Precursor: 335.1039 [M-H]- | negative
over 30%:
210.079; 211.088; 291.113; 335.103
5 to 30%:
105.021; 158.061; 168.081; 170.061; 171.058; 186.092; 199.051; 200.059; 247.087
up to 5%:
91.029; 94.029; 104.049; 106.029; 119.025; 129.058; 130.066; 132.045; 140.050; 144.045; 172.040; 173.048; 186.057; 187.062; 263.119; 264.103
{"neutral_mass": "336.1110", "candidate_formulas": "C19H16N2O4 (+0.5 ppm), C11H21ClN6O2S (-7.0 ppm), C8H17F4N6O2P (+7.4 ppm), C11H23ClF2N2O3S (+7.7 ppm), C11H18ClF5N4 (-8.4 ppm); 84 CHNOPSFCl formulas within 10 ppm", "formula": "C19H16N2O4", "precursor_ion": "C19H15N2O4-", "name": "6-{benzyl[(furan-2-yl)methyl]carbamoyl}pyridine-2-carboxylic acid", "smiles": "O=C(O)c1cccc(C(=O)N(Cc2ccccc2)Cc2ccco2)n1", "instrument": "Bruker timsTOF Pro 2", "collision_energy": "stepped 20/40/60 eV", "ccs": "195.2"}
